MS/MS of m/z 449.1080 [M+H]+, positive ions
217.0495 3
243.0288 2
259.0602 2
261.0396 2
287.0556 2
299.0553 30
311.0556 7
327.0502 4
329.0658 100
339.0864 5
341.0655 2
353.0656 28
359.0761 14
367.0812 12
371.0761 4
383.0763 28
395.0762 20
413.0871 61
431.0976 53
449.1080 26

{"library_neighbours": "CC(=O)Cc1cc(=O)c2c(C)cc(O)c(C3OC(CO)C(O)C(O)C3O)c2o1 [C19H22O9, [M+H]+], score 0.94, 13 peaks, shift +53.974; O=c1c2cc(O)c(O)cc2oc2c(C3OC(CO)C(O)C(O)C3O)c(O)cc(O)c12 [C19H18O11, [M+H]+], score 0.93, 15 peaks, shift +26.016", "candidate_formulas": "C21H20O11 (+0.4 ppm), C28H14F2N2O2 (-3.6 ppm), C23H26ClO3PS (-4.8 ppm); 173 CHNOPSFCl formulas within 5 ppm", "formula": "C21H20O11", "fragments": "431.0976 C21H19O10+; 413.0871 C21H17O9+; 329.0658 C17H13O7+", "rdbe": "12", "class": "Phenylpropanoids and polyketides > Flavonoids > Flavonoid glycosides", "np_class": "Shikimates and Phenylpropanoids / Flavonoids / Flavones", "smiles": "O=c1cc(-c2ccc(O)c(O)c2)oc2c(C3OC(CO)C(O)C(O)C3O)c(O)cc(O)c12", "name": "Orientin", "reported_from": "Passiflora incarnata, Vitex polygama, Trollius chinensis, Retama sphaerocarpa, among others", "instrument": "Orbitrap ID-X", "collision_energy": "NCE 30%"}
